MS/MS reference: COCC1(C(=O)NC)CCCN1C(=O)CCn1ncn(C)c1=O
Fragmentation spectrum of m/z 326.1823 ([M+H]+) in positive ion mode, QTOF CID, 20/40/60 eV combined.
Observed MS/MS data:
[154.0618]=1000(C6H8N3O2+) [100.0507]=777(C3H6N3O+) [112.0507]=264(C4H6N3O+) [195.1133]=188(C10H15N2O2+) [267.1454]=183(C12H19N4O3+) [114.0916]=154(C6H12NO+) [295.1429]=77(C13H19N4O4+) [326.1814]=62(C14H24N5O4+) [294.1563]=62(C13H20N5O3+) [196.1097]=40(C9H14N3O2+) [82.0651]=39(C5H8N+) [173.1289]=35(C8H17N2O2+) [168.1023]=22(C9H14NO2+)
